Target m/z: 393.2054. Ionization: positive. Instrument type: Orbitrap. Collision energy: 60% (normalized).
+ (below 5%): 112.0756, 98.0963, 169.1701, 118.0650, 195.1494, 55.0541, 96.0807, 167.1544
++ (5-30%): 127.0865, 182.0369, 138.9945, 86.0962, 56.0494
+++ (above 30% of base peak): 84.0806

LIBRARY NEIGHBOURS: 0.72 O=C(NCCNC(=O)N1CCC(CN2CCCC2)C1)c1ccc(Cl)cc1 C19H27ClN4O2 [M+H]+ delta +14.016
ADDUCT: [M+H]+
CANDIDATE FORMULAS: C12H31Cl2FN8O (-0.2 ppm), C20H29ClN4O2 (+0.6 ppm), C19H34Cl2N2O2 (-4.1 ppm); 44 CHNOPSFCl formulas within 5 ppm
FORMULA: C20H29ClN4O2
PRECURSOR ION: C20H30ClN4O2+
FRAGMENTS: 182.0369 C9H9ClNO+, 138.9945 C7H4ClO+, 127.0865 C6H11N2O+, 112.0756 C6H10NO+, 98.0963 C6H12N+, 86.0962 C5H12N+, 84.0806 C5H10N+, 56.0494 C3H6N+
SMILES: O=C(NCCNC(=O)N1CCCC1CN1CCCCC1)c1ccccc1Cl
